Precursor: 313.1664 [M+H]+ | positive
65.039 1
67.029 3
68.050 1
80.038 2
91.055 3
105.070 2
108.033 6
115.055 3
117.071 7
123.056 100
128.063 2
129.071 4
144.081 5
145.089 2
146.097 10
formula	C17H20N4O2
fragments	146.097 C10H12N+, 123.056 C6H7N2O+, 117.071 C9H9+
rdbe	10
smiles	CCc1cc(C(=O)N2CCC(C(N)=O)(c3ccccc3)C2)[nH]n1
instrument	Bruker timsTOF Pro 2
collision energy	60 eV
ccs	174.8
